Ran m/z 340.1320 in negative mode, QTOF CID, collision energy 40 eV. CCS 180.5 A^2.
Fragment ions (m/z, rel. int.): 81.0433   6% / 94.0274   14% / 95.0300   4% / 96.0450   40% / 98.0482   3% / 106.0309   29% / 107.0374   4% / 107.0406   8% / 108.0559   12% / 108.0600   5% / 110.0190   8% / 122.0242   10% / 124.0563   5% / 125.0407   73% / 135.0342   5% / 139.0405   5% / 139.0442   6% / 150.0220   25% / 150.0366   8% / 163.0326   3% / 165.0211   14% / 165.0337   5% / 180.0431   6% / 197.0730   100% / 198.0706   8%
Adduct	[M+HCOO]-
Formula	C14H18FN3O3
Smiles	COc1cc(F)cc(CNC(=O)NC2CC(=O)N(C)C2)c1
